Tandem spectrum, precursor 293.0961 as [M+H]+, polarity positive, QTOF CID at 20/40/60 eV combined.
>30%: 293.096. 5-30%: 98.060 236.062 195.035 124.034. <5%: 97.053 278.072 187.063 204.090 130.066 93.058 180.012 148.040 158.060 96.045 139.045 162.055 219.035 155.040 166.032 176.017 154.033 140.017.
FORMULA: C14H16N2O3S
SMILES: o1c(C)nc(C)c1C(=O)Nc1ccc(SC)cc1OC
